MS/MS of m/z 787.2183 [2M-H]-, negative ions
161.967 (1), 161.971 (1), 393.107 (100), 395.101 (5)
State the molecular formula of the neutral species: C17H22N4O3S2
Give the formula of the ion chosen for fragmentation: C34H43N8O6S4-
How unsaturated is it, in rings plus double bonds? 9
Instrument: Bruker timsTOF Pro 2
Collision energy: 40 eV
CCS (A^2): 260.8
